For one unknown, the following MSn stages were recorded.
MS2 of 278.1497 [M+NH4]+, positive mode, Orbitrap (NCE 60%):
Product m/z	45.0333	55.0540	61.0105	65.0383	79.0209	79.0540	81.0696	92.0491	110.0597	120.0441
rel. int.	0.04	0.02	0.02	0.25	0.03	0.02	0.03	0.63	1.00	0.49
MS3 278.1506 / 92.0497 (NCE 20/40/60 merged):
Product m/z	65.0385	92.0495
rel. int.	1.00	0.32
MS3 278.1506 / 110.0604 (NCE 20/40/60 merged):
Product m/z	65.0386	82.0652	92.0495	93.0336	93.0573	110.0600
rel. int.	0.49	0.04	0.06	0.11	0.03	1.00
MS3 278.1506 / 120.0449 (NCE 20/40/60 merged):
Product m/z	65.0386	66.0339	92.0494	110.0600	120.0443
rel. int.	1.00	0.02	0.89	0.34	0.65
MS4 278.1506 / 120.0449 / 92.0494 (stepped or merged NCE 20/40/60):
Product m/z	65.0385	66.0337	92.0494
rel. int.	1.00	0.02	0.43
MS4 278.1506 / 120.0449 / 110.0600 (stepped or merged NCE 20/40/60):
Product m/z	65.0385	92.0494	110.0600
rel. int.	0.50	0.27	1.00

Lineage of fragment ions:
C14H20N3O3+, minus C8H14N2O3 gives C6H6N+
C14H20N3O3+, minus C7H14N2O2 gives C7H6NO+, minus CO gives C6H6N+
Write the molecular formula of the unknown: C14H16N2O3. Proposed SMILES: CN1Cc2c(NC(=O)C3(C)COC3)cccc2C1=O.
